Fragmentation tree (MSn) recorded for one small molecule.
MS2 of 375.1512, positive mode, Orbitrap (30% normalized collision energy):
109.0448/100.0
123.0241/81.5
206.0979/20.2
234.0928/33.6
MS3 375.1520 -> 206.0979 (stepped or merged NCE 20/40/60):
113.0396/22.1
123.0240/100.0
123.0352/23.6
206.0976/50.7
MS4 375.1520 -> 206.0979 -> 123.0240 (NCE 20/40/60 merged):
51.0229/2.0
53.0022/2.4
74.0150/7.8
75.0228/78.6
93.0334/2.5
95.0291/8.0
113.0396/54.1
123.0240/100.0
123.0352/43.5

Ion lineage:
C20H21F2N2O3+ -(C8H8FNO2)-> C12H13FNO+ -(C5H9N)-> C7H4FO+
What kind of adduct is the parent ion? [M+H]+. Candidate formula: C20H20F2N2O3. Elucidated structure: O=C(NOCc1ccc(F)cc1)C1CCCN(C(=O)c2ccc(F)cc2)C1.
